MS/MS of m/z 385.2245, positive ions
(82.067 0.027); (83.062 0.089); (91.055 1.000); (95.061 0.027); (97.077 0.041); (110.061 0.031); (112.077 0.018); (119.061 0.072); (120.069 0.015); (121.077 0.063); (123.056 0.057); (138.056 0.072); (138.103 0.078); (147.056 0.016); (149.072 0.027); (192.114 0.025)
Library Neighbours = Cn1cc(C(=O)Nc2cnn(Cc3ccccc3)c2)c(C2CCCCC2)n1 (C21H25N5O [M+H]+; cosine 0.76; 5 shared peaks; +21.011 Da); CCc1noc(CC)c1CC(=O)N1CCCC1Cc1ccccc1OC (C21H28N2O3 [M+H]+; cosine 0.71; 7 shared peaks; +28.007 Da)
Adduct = [M+H]+
Neutral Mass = 384.2161
Formula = C21H28N4O3
Precursor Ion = C21H29N4O3+
Fragments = 138.103 C7H12N3+, 91.055 C7H7+, 83.062 C4H7N2+
Smiles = CCN1C(=O)CC(C(=O)N(CCOC)Cc2ccccc2)C1c1nccn1C
Instrument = Bruker timsTOF Pro 2
Collision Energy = 60 eV
Ccs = 190.8
